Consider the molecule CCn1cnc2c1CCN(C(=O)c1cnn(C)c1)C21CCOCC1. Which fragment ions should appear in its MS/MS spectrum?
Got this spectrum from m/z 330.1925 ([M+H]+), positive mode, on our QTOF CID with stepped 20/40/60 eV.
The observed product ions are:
109.041 42 C5H5N2O+
120.082 5 C8H10N+
132.075 6
147.093 11 C9H11N2+
160.100 5 C10H12N2+
161.108 6 C10H13N2+
163.124 5 C10H15N2+
175.124 27 C11H15N2+
187.124 10 C12H15N2+
300.183 49 C16H22N5O+
312.183 25 C17H22N5O+
330.194 100 C17H24N5O2+
